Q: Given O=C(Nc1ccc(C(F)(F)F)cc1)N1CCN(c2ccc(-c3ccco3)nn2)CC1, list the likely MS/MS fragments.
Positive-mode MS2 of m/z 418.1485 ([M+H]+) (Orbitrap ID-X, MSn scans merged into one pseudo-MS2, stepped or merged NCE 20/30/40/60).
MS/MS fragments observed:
+ ≤ 5 %: [160.087 [C9H10N3+],186.066 [C10H8N3O+]]
++ 5–30 %: [70.065 [C4H8N+],83.060 [C4H7N2+],136.087 [C7H10N3+],147.055 [C8H7N2O+],214.098 [C12H12N3O+],229.072 [C11H9N4O2+]]
+++ > 30 %: [188.082 [C10H10N3O+],231.124 [C12H15N4O+],257.103 [C13H13N4O2+],418.148 [C20H19F3N5O2+]]
